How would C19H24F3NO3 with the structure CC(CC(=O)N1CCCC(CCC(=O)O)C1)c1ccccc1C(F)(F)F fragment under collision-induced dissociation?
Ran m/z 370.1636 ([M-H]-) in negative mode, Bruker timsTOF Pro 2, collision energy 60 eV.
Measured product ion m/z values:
145.027   100, 147.061   33, 156.103   54, 181.055   2, 198.030   3
Ion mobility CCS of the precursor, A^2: 191.8
